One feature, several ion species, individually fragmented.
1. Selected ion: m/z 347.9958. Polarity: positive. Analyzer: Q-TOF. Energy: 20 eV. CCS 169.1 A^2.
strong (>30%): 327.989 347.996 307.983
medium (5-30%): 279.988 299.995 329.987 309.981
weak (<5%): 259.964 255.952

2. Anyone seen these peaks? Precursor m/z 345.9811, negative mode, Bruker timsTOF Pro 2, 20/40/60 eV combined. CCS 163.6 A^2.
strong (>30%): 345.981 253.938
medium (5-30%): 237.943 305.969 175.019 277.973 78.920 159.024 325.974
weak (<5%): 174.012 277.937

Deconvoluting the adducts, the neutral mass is 346.9885 from 347.9958 as [M+H]+; 346.9884 from 345.9811 as [M-H]-.
Molecular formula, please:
C12H9BrF3N3O
Product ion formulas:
from the [M-H]- precursor, 305.969 C12H6BrFN3O-; 277.973 C11H6BrFN3-; 253.938 C8H2BrFN3O-; 175.019 C8H2FN3O-; 78.920 Br-
Any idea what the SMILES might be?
O=C(Nc1nc2cc(Br)c(F)cc2[nH]1)C1(C(F)F)CC1
